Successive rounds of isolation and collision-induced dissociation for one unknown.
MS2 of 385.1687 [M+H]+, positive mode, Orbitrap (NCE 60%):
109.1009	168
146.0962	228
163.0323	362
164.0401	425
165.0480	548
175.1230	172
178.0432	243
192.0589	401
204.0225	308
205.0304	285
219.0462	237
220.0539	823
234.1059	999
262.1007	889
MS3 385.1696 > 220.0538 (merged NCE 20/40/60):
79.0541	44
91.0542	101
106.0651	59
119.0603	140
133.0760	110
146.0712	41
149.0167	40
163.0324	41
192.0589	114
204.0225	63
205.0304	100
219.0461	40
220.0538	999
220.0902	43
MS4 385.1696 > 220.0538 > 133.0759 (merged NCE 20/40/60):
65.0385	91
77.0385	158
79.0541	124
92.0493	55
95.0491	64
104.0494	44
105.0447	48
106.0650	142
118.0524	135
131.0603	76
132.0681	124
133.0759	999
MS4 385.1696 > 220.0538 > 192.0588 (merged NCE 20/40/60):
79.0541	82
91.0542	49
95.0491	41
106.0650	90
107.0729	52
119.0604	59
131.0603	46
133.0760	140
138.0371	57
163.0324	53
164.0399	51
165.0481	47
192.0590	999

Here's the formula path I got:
C20H25N4O2S+ -(C10H15NO)-> C10H10N3OS+ -(CO)-> C9H10N3S+
FORMULA: C20H24N4O2S
SMILES: COc1ccccc1NC(=O)CSc1nnc2c(n1)C1(C)CCC2C1(C)C
